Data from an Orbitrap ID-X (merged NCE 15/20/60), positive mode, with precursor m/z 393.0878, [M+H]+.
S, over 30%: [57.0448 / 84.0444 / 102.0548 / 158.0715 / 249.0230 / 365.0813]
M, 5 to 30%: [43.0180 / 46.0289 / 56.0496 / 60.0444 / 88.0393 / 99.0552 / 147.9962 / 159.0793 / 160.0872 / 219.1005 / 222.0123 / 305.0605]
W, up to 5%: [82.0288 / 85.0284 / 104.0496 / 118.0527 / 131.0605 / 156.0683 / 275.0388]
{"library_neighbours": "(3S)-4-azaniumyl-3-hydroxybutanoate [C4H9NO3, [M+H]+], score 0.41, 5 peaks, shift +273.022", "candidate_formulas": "C17H18ClN4O3P (0.0 ppm), C16H14ClFN6O3 (+1.4 ppm), C14H16ClF3N6S (+1.9 ppm), C15H17N6O3PS (-3.9 ppm), C19H13ClN6O2 (+4.3 ppm); 102 CHNOPSFCl formulas within 5 ppm", "formula": "C16H14ClFN6O3", "fragments": "102.0548 C4H8NO2+, 84.0444 C4H6NO+, 56.0496 C3H6N+", "groups": "carboxylic acid, primary amine, benzene ring, pyridine, aryl fluoride, aryl chloride", "smiles": "NC(CC(=O)O)Cn1nnc(-c2ccc(Oc3ncc(Cl)cc3F)cc2)n1"}
